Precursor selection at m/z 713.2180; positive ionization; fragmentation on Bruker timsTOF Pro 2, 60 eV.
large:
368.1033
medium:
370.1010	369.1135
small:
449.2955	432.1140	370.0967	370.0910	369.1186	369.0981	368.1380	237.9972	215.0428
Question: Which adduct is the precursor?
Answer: [2M+Na]+
Question: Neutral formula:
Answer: C17H19N3O3S
Question: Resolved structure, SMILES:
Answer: COC(=O)c1ccc(C(=O)NCCc2nc3c(s2)CCCC3)nc1
